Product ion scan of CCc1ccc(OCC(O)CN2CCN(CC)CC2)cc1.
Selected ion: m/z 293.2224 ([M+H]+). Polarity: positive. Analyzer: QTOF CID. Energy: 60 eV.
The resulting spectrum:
70.0659|56 C4H8N+ / 72.0813|36 C4H10N+ / 77.0393|66 C6H5+ / 79.0547|64 C6H7+ / 82.0657|13 C5H8N+ / 83.0609|8 C4H7N2+ / 84.0813|100 C5H10N+ / 85.0768|28 C4H9N2+ / 91.0545|25 C7H7+ / 97.0764|57 C5H9N2+ / 98.0839|26 C5H10N2+ / 99.0921|16 C5H11N2+ / 103.0548|31 C8H7+ / 105.0703|55 C8H9+ / 107.0505|14 C7H7O+ / 112.1005|20 C6H12N2+ / 113.1076|24 C6H13N2+ / 114.0924|8 C6H12NO+ / 127.1220|9 C7H15N2+ / 155.1547|11 C9H19N2+
